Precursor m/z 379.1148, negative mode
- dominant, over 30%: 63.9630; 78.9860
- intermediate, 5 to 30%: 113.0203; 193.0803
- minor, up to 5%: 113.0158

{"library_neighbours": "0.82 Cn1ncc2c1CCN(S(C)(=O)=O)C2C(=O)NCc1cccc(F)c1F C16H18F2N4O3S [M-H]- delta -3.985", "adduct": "[M+HCOO]-", "formula": "C14H20F2N2O3S", "fragments": "78.9860 CH3O2S-, 63.9630 O2S-", "smiles": "CCC(NC(=O)NCCCS(C)(=O)=O)c1cc(F)ccc1F", "instrument": "Bruker timsTOF Pro 2", "collision_energy": "40 eV", "ccs": "184.7"}
